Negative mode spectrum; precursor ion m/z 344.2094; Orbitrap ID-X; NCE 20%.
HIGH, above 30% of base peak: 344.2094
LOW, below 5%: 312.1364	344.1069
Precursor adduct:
[M-H]-
Q: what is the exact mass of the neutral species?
345.2165
Formula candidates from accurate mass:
C10H29ClFN9O (-0.2 ppm), C18H27N5O2 (+0.6 ppm), C18H35NOS2 (+1.9 ppm), C15H28FN5O3 (-2.7 ppm), C13H28ClN9 (+3.1 ppm); 12 CHNOPSFCl formulas within 5 ppm
What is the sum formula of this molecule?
C18H27N5O2
